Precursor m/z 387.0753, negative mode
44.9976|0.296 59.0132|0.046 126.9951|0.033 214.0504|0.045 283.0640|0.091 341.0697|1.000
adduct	[M+HCOO]-
candidate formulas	C18H15ClN2O3 (-0.1 ppm), C10H16ClF5N2O3 (+0.4 ppm), C15H18O7S (-0.7 ppm), C16H19FO3S2 (+3.3 ppm); 50 CHNOPSFCl formulas within 5 ppm
formula	C18H15ClN2O3
fragments	341.0697 C18H14ClN2O3-; 214.0504 C12H8NO3-; 59.0132 C2H3O2-
smiles	O=C(COc1ccc(Cl)cc1)NCc1cncc(-c2ccco2)c1
instrument	Orbitrap ID-X
collision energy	15% (normalized)
